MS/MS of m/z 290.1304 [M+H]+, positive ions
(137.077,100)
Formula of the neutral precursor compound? C15H16FN3O2. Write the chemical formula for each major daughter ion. 137.077 C9H10F+. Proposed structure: Cc1cc(F)ccc1C(C)NC(=O)c1nc(C2CC2)no1. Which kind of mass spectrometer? Bruker timsTOF Pro 2. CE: 20 eV.
